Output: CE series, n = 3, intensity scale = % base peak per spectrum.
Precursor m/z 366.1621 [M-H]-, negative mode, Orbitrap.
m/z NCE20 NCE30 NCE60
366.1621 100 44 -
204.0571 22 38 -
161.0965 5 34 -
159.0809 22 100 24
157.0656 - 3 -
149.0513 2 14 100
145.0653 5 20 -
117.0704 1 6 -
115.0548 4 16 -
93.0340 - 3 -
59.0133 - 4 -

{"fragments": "161.0965 C11H13O-; 159.0809 C11H11O-; 145.0653 C10H9O-; 115.0548 C9H7-", "formula": "C21H22FN3O2", "smiles": "c1ccc(C2(C(=O)NCc3nc4cc(F)ccc4n3C)CCOCC2)cc1"}
